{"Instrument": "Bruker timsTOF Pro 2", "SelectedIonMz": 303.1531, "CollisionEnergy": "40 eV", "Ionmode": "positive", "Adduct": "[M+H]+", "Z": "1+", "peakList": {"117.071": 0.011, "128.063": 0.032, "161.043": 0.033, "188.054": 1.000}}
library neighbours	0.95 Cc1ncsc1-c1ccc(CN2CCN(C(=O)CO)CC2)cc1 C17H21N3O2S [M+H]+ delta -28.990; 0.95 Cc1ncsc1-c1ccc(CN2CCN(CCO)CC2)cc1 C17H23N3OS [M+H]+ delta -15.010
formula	C17H22N2OS
fragments	188.054 C11H10NS+; 128.063 C10H8+
smiles	Cc1ncsc1-c1ccc(CN2CCCC(C)(O)C2)cc1
